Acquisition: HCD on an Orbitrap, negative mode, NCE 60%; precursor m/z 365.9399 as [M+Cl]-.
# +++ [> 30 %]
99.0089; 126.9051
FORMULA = C11H10INO3
SMILES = O=C(O)C1CC(=O)N(c2ccc(I)cc2)C1
